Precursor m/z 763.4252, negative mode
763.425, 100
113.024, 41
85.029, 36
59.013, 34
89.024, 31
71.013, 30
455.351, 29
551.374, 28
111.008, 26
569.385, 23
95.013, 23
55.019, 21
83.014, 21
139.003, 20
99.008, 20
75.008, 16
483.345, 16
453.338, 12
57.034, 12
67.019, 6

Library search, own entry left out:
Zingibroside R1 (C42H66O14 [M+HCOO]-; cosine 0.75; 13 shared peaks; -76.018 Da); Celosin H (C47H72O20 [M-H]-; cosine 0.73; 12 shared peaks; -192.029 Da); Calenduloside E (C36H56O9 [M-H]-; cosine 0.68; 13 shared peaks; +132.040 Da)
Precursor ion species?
[M-H]-
Which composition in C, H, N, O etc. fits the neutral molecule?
C41H64O13
Moieties:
carboxylic acid; alcohol; glycoside
Common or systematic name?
Momordin Ic
What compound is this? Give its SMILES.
CC12CCC(OC3OC(C(=O)O)C(O)C(OC4OCC(O)C(O)C4O)C3O)C(C)(C)C1CCC1(C)C2CC=C2C3CC(C)(C)CCC3(C(=O)O)CCC21C
Commonly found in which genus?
Momordica
Which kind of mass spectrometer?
Orbitrap ID-X, MSn scans merged into one pseudo-MS2
Which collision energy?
stepped or merged NCE 20/40/45/60
